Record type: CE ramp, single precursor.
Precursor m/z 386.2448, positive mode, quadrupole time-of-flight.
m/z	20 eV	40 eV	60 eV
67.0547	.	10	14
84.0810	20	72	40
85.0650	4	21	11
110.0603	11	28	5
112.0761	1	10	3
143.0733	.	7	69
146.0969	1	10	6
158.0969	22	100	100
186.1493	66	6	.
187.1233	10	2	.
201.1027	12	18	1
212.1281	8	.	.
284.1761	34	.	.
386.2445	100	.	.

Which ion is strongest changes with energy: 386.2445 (C22H32N3O3+) at the low end, 158.0969 (C11H12N+) at the high end.
What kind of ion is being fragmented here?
[M+H]+
What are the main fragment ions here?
284.1761 C17H22N3O+, 201.1027 C12H13N2O+, 187.1233 C12H15N2+, 186.1493 C10H20NO2+, 158.0969 C11H12N+, 143.0733 C10H9N+, 110.0603 C6H8NO+, 85.0650 C5H9O+
Best-fit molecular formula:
C22H31N3O3
Canonical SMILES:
Cc1cccc2[nH]cc(CCNC(=O)N3CCC(OCC4CCCO4)CC3)c12
